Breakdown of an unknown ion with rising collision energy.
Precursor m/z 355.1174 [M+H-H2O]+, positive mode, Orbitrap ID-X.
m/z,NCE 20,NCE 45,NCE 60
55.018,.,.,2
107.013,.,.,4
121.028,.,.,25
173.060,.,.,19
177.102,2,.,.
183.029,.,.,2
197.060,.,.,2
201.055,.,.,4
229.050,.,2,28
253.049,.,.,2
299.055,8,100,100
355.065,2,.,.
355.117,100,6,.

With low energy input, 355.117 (C20H19O6+) is the prominent product ion; with high energy input, 299.055 (C16H11O6+) is.
Fragments	299.055 C16H11O6+, 229.050 C13H9O4+
Formula	C20H20O7
Class	Flavonoids / Flavones
Smiles	CC(C)(O)CCc1c(O)cc(O)c2c(=O)c(O)c(-c3ccc(O)cc3)oc12
Name	Noricaritin
